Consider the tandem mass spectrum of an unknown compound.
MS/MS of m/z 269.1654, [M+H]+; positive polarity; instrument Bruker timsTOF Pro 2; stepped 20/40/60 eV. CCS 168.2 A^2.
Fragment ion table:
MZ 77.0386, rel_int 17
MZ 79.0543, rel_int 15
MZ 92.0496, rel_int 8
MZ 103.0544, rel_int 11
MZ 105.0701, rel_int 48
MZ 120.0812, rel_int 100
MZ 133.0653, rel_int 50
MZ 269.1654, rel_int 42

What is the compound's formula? C17H20N2O
SMILES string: Cc1cc(C)cc(C(=O)NCCc2cccc(C)n2)c1
